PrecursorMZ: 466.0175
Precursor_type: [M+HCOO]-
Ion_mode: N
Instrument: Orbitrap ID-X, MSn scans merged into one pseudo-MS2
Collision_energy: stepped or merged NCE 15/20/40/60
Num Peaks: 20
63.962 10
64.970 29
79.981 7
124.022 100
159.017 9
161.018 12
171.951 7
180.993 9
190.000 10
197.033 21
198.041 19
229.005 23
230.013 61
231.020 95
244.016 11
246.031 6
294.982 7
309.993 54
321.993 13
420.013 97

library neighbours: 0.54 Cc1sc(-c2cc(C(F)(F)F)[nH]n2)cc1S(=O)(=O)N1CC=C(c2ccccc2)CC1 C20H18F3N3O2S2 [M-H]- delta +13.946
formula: C15H14F3N3O2S3
fragments: 420.013 C15H13F3N3O2S3-, 229.005 C9H4F3N2S-, 161.018 C8H5N2S-, 124.022 C6H6NS-, 64.970 HO2S-
neutral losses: CH2O2 (formic acid from the adduct) to 420.013
rdbe: 9
smiles: Cc1sc(-c2cc(C(F)(F)F)[nH]n2)cc1S(=O)(=O)NCCc1cccs1
name: 2-METHYL-N-[2-(THIOPHEN-2-YL)ETHYL]-5-[5-(TRIFLUOROMETHYL)-1H-PYRAZOL-3-YL]THIOPHENE-3-SULFONAMIDE
